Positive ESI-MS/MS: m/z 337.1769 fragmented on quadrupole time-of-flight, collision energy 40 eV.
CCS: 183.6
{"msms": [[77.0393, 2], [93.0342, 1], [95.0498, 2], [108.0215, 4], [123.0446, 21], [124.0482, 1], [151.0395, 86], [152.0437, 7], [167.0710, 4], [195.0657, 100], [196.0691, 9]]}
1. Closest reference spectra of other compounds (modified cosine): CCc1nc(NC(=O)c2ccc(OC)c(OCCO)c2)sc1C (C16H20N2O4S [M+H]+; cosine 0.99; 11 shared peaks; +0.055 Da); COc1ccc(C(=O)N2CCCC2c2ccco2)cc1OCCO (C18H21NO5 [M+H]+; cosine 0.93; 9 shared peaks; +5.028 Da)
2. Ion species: [M+H]+
3. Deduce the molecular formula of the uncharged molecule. C17H24N2O5
4. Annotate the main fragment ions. 195.0657 C10H11O4+, 151.0395 C8H7O3+, 123.0446 C7H7O2+
5. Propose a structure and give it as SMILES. COc1ccc(C(=O)N2CCN3CCOCC3C2)cc1OCCO
